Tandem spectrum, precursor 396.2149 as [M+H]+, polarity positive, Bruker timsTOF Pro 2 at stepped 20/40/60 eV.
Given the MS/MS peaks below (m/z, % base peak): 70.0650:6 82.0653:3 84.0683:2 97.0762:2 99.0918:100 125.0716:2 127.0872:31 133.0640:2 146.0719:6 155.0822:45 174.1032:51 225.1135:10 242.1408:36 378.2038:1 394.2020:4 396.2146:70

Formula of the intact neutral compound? C20H25N7O2
Canonical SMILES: CC(C(=O)Nc1nc2ccccc2n1CCCn1ccnc1)N1CCNCC1=O
